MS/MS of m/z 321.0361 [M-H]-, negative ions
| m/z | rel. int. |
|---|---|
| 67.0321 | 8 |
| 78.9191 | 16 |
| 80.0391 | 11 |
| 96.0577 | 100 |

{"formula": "C13H15BrN4O", "precursor_ion": "C13H14BrN4O-", "fragments": "96.0577 C4H6N3-; 80.0391 C4H4N2-; 78.9191 Br-; 67.0321 C3H3N2-", "smiles": "Cc1cccc(CNC(=O)NCc2cc[nH]n2)c1Br", "instrument": "Bruker timsTOF Pro 2", "collision_energy": "60 eV", "ccs": "166.2"}
